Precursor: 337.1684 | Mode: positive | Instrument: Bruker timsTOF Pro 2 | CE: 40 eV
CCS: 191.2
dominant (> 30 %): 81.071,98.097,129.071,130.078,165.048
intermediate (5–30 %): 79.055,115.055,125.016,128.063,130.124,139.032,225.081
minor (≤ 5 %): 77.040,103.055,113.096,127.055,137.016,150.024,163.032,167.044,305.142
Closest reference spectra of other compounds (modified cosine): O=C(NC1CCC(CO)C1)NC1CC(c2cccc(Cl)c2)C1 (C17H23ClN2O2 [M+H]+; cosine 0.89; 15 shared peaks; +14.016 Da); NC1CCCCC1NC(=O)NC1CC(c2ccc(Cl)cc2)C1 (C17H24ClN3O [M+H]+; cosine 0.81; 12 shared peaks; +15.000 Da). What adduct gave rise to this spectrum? [M+H]+. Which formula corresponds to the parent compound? C18H25ClN2O2. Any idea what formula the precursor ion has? C18H26ClN2O2+. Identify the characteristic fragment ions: 125.016 = chlorobenzyl. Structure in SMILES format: COC1CCC(NC(=O)NC2CC(c3ccc(Cl)cc3)C2)CC1.
